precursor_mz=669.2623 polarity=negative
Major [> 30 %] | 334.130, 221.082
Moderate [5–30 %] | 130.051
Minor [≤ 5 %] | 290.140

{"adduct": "[2M-H]-", "formula": "C17H21NO6", "fragments": "334.130 C17H20NO6-, 290.140 C16H20NO4-, 221.082 C12H13O4-, 130.051 C5H8NO3-", "groups": "carboxylic acid; amide; benzene ring; morpholine", "smiles": "O=C(O)C1COCCN1C(=O)CCc1ccc2c(c1)OCCCO2", "instrument": "Bruker timsTOF Pro 2", "collision_energy": "40 eV", "ccs": "242.7"}
